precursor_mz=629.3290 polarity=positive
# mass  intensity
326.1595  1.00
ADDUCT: [2M+Na]+
NEUTRAL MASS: 303.1695
FORMULA: C15H21N5O2
FRAGMENTS: 326.1595 C15H21N5NaO2+
RDBE: 8
INSTRUMENT: Bruker timsTOF Pro 2
COLLISION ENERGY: 40 eV
CCS: 270.9
